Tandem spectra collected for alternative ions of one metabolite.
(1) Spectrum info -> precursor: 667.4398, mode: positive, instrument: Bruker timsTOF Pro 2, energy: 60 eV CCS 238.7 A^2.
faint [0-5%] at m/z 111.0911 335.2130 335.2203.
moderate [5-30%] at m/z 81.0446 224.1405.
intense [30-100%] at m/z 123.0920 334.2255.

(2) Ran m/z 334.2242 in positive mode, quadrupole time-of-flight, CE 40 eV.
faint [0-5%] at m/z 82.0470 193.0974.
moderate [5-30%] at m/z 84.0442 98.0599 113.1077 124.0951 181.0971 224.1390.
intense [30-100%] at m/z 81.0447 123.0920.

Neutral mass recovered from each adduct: 333.2163 from 667.4398 as [2M+H]+; 333.2169 from 334.2242 as [M+H]+.
- Assigned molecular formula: C17H27N5O2
- What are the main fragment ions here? from the [M+H]+ precursor, 224.1390 C11H18N3O2+, 181.0971 C9H13N2O2+, 123.0920 C7H11N2+, 98.0599 C5H8NO+, 81.0447 C4H5N2+
- SMILES: CC(C)n1ccnc1CN1CCCN(C(=O)C2CCC(=O)N2)CC1
